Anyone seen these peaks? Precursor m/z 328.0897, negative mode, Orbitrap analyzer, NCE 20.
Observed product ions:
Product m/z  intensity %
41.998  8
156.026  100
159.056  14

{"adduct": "[M-H]-", "candidate_formulas": "C17H13F2N3O2 (-1.8 ppm), C10H10F3N9O (+2.8 ppm), C19H17ClFNO (-3.9 ppm); 34 CHNOPSFCl formulas within 5 ppm", "formula": "C17H13F2N3O2", "fragments": "159.056 C9H7N2O-; 156.026 C7H4F2NO-; 41.998 CNO-", "smiles": "O=C(NCCc1nnc(-c2ccccc2)o1)c1ccc(F)c(F)c1"}
